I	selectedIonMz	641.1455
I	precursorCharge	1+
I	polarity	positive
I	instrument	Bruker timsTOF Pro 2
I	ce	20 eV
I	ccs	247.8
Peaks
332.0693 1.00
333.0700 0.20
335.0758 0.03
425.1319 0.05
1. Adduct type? [2M+Na]+
2. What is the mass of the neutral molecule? 309.0783
3. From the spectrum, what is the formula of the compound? C13H15N3O4S
